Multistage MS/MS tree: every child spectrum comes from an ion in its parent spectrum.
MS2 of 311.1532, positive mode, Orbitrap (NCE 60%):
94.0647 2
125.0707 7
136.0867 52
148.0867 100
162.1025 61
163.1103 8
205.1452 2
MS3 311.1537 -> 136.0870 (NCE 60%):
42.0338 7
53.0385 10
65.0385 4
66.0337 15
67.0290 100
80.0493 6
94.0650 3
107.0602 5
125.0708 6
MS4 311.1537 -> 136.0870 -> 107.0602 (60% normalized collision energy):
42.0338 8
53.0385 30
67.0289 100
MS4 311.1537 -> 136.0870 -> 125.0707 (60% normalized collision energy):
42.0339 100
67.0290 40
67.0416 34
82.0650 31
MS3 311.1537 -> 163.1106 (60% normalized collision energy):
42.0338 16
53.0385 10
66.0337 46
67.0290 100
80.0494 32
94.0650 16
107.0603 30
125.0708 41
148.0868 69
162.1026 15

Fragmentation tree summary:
C14H23N4O2S+ -(C7H13NO2S)-> C7H10N3+ -(CH3N)-> C6H7N2+
C14H23N4O2S+ -(C5H10NO2S)-> C9H13N3+
1. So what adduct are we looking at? [M+H]+
2. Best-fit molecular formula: C14H22N4O2S
3. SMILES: c1c(C)nc(N2CC(CN(C)S(=O)(=O)C3CC3)C2)nc1C
